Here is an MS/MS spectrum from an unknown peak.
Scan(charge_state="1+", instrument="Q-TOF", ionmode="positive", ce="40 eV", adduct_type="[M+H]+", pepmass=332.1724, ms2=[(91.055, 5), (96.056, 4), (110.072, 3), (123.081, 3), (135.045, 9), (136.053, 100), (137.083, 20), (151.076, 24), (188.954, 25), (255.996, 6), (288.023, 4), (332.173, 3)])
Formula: C16H21N5O3
Groups: amide, methoxy, secondary amine, benzene ring
Smiles: COc1cccc(CNC(=O)C2Cn3c(C)nnc3CN2)c1OC
Name: N-[(2,3-dimethoxyphenyl)methyl]-3-methyl-5H,6H,7H,8H-[1,2,4]triazolo[4,3-a]pyrazine-6-carboxamide
